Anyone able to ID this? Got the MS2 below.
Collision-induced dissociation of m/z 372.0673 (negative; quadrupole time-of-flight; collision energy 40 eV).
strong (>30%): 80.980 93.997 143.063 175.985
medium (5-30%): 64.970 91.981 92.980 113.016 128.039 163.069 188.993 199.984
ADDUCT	[M-H]-
FORMULA	C12H18F3N3O3S2
SMILES	CNS(=O)(=O)c1ccc(CNC(=O)C(C)N(C)CC(F)(F)F)s1
